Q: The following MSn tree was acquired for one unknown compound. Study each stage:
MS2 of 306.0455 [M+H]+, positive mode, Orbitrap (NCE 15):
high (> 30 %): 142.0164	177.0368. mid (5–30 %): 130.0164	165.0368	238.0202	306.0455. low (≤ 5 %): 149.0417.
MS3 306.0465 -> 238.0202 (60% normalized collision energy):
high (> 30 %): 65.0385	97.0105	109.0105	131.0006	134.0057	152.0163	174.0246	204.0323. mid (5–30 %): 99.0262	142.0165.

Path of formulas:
C14H13ClN3OS+ -(C4H4O)-> C10H9ClN3S+
formula: C14H12ClN3OS
smiles: Clc1cnc(NCC(c2ccsc2)c2ccco2)nc1
